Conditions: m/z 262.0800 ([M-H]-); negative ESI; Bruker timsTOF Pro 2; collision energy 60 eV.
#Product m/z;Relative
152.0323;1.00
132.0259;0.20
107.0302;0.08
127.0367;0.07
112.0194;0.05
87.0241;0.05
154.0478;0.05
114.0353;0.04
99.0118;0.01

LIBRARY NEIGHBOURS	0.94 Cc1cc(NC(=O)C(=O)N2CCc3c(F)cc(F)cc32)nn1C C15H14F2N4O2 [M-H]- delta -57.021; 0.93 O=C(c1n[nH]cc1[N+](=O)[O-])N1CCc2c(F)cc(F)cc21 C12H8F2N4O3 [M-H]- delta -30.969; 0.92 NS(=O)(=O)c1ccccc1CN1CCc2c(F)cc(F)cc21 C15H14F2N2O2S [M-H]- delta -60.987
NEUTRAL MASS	263.0870
FORMULA	C13H11F2N3O
PRECURSOR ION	C13H10F2N3O-
FRAGMENTS	154.0478 C8H6F2N-; 152.0323 C8H4F2N-; 132.0259 C8H3FN-; 127.0367 C7H5F2-; 114.0353 C8H4N-; 112.0194 C8H2N-; 107.0302 C7H4F-; 87.0241 C7H3-
GROUPS	amide, benzene ring, pyrazole, aryl fluoride
SMILES	C1CN(C(=O)c2cc(C)n[nH]2)c2cc(F)cc(F)c21
